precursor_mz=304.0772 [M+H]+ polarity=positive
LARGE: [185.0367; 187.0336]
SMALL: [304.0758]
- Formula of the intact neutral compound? C13H18ClNO3S
- What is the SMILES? C(c1ccc(OC)c(OC)c1Cl)N1CCS(=O)CC1
- Which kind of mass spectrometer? Bruker timsTOF Pro 2
- Which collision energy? 20 eV
- CCS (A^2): 166.0
